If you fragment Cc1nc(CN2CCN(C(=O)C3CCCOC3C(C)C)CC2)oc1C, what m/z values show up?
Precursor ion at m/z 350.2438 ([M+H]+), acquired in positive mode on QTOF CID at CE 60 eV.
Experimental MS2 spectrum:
67.0547	14	C5H7+
69.0337	11	C4H5O+
70.0655	11	C4H8N+
71.0493	21	C4H7O+
81.0703	9	C6H9+
84.0683	6	C4H8N2+
87.0918	9	C4H11N2+
99.0920	43	C5H11N2+
109.1013	17	C8H13+
110.0602	100	C6H8NO+
127.0866	9	C6H11N2O+
127.1121	8	C8H15O+
